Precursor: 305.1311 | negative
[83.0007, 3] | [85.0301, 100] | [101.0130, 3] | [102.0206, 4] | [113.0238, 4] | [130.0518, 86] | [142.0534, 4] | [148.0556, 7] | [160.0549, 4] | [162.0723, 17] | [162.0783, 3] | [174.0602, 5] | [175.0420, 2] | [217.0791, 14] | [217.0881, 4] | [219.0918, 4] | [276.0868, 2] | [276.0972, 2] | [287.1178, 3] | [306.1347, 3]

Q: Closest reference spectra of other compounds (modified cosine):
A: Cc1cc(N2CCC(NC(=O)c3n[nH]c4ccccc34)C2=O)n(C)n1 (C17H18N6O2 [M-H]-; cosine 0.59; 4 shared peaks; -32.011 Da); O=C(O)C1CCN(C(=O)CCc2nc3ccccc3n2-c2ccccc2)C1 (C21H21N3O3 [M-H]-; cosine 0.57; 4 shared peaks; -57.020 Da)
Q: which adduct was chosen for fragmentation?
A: [M-H]-
Q: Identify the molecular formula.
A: C16H19FN2O3
Q: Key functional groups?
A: amide; alcohol; benzene ring; indole; aryl fluoride
Q: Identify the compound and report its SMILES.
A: Cn1cc(CCNC(=O)C2(O)CCOC2)c2ccc(F)cc21
Q: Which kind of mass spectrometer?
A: Bruker timsTOF Pro 2
Q: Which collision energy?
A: 40 eV
Q: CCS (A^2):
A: 174.7
